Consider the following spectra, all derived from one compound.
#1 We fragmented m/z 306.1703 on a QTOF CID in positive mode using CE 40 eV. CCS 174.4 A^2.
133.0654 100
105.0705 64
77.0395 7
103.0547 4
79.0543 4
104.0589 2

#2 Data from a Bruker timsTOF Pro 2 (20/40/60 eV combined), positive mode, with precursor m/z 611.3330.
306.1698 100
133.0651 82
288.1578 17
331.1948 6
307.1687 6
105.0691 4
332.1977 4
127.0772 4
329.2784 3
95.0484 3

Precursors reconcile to 305.1630 from 306.1703 as [M+H]+, 305.1629 from 611.3330 as [2M+H]+.
Question: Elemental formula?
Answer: C17H23NO4
Question: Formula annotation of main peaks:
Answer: from the [M+H]+ precursor, 133.0654 C9H9O+, 105.0705 C8H9+, 103.0547 C8H7+, 79.0543 C6H7+, 77.0395 C6H5+
Question: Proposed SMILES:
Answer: Cc1ccc(C)c(C(=O)NCC(C(=O)O)C2CCOCC2)c1
